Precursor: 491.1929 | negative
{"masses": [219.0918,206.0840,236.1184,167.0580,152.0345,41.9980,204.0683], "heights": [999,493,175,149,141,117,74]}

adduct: [M+HCOO]-
candidate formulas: C16H36FN4O3PS2 (-0.8 ppm), C17H36ClFN4O2S2 (-1.2 ppm), C20H35ClN4OS2 (+1.4 ppm), C25H26N4O4 (-1.6 ppm), C17H31Cl2F3N6 (+1.7 ppm); 92 CHNOPSFCl formulas within 5 ppm
formula: C25H26N4O4
precursor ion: C26H27N4O6-
rdbe: 15
smiles: COc1cc(NC(=O)NCC(c2cccnc2)c2c[nH]c3ccccc23)cc(OC)c1OC
name: 1-[2-(1H-INDOL-3-YL)-2-(PYRIDIN-3-YL)ETHYL]-3-(3,4,5-TRIMETHOXYPHENYL)UREA
instrument: Orbitrap ID-X
collision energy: NCE 60%
